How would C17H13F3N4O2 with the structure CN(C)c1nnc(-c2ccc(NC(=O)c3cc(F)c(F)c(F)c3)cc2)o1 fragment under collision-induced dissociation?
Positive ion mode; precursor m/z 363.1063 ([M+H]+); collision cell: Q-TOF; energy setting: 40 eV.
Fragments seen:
abundant:
72.0446, 120.0446, 146.0721, 159.0055, 277.0591, 305.0773, 320.1010
less abundant:
148.0635, 276.0511, 363.1064
low abundance:
87.0555
